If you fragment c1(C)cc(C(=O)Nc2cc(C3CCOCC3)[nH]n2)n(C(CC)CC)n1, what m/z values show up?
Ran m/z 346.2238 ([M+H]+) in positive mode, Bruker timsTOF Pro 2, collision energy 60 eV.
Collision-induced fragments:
m/e: 83.0610; 96.0566; 96.0815; 109.0403; 110.0720; 122.0715; 133.0770; 138.1034; 150.1036; 168.1140; 174.0784; 178.0986; 258.1362
int: 2; 6; 3; 100; 3; 2; 4; 7; 11; 11; 2; 3; 21
annotation: C4H7N2+; C4H6N3+; -; C5H5N2O+; C5H8N3+; C6H8N3+; C8H9N2+; C7H12N3+; C8H12N3+; C8H14N3O+; C8H8N5+; C9H12N3O+; C13H16N5O+
